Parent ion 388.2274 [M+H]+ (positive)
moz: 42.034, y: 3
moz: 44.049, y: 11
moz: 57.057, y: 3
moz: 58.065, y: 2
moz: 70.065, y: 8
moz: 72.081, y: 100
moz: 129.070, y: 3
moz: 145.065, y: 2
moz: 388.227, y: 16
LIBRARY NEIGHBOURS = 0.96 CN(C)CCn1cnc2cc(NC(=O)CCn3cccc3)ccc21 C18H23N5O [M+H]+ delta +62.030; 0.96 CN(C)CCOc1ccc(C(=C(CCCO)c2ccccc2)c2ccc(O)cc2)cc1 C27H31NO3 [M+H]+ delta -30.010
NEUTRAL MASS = 387.2198
CANDIDATE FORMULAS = C18H31ClFN5O (0.0 ppm), C26H29NO2 (+0.8 ppm), C13H28F3N7O3 (-1.2 ppm), C21H32F3NS (-1.6 ppm), C21H29F4NO (+4.1 ppm); 27 CHNOPSFCl formulas within 5 ppm
FORMULA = C26H29NO2
FRAGMENTS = 72.081 C4H10N+; 70.065 C4H8N+; 44.049 C2H6N+
RDBE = 13
CLASS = Phenylpropanoids and polyketides / Stilbenes
NP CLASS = Shikimates and Phenylpropanoids > Flavonoids > Chalcones
SMILES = c1cc(C(=C(CC)c2ccccc2)c2ccc(O)cc2)ccc1OCCN(C)C
NAME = 4-Hydroxytamoxifen
INSTRUMENT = Orbitrap ID-X
COLLISION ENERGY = NCE 20/45/60 merged
